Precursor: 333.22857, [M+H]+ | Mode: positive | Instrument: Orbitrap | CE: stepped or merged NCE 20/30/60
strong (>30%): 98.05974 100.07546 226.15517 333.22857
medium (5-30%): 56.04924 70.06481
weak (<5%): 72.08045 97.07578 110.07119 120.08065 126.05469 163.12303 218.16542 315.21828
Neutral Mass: 332.2212
Fragments: 226.15517 C11H20N3O2+; 100.07546 C5H10NO+; 98.05974 C5H8NO+; 70.06481 C4H8N+; 56.04924 C3H6N+
Formula: C18H28N4O2
Rdbe: 7
Groups: amide, tertiary amine, pyridine, piperazine, morpholine
Smiles: C1CN(C(=O)CN2CCOCC2)CCN1CCc1cccc(C)n1
